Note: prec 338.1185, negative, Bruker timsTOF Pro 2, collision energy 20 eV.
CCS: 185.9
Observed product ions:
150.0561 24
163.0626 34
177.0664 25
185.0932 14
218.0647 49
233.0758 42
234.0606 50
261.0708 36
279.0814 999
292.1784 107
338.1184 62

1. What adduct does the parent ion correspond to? [M-H]-
2. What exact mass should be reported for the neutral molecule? 339.1253
3. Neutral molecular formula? C15H21N3O4S
4. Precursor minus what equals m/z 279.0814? C2H5NO
5. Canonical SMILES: CC(=O)NC(CC(=O)N1CCCC(O)(C(N)=O)C1)c1cccs1
6. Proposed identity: 1-[3-acetamido-3-(thiophen-2-yl)propanoyl]-3-hydroxypiperidine-3-carboxamide
